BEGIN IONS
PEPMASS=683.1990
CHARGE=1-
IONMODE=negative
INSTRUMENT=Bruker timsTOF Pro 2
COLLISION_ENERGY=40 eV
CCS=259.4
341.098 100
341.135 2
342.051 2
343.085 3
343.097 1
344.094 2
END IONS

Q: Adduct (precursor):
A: [2M-H]-
Q: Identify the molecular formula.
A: C18H18N2O3S
